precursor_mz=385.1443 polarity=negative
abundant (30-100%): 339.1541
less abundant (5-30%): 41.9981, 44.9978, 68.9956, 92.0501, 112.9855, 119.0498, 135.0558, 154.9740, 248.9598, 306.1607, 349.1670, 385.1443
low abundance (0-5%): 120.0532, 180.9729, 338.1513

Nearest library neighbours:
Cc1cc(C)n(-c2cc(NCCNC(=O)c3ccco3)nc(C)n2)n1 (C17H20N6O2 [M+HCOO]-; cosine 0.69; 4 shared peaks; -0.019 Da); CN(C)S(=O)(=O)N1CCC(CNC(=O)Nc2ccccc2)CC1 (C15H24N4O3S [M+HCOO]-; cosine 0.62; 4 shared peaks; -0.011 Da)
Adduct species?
[M+Cl]-
Candidate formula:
C20H22N4O2
Formula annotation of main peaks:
306.1607 C19H20N3O-; 119.0498 C8H7O-; 41.9981 CNO-
Which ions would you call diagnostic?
41.9981 = cyanate
In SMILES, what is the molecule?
CC(NC(=O)C(Cc1c[nH]c2ccccc12)NC(N)=O)c1ccccc1
Instrument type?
Orbitrap ID-X, MSn scans merged into one pseudo-MS2
Which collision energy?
merged NCE 15/20/40/60
